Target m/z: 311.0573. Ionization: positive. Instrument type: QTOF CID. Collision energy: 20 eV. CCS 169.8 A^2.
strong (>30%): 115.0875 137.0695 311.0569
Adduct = [M+Na]+
Neutral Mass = 288.0677
Formula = C12H14ClFN2O3
Smiles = CCNC(=O)NCCOC(=O)c1cccc(F)c1Cl
